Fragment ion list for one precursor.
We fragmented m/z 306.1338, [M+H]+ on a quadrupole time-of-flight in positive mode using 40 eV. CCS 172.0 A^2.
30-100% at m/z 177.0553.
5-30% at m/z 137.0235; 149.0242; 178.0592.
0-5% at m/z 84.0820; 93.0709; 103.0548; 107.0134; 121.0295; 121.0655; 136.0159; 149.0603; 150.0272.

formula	C16H19NO5
groups	carboxylic acid, amide, benzene ring, pyrrolidine
smiles	N1(C(=O)c2ccc3c(c2)OCCCO3)CCC(C)(C(=O)O)C1
name	1-(3,4-dihydro-2H-1,5-benzodioxepine-7-carbonyl)-3-methylpyrrolidine-3-carboxylic acid
